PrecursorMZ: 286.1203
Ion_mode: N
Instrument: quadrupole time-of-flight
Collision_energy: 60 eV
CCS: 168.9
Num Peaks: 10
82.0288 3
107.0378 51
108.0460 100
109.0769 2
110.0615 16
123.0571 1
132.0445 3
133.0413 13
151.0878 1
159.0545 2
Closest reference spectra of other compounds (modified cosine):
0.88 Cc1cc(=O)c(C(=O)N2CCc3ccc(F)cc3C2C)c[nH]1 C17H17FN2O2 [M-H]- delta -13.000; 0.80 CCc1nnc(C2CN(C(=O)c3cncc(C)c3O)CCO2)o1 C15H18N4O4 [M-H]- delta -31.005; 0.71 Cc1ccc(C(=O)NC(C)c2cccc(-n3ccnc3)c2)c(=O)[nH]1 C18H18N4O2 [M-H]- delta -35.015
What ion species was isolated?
[M-H]-
What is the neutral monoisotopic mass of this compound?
287.1270
Composition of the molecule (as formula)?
C15H17N3O3
Sum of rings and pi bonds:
9
Report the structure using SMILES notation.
Cc1cc(C2CCCN2C(=O)c2cncc(C)c2O)on1
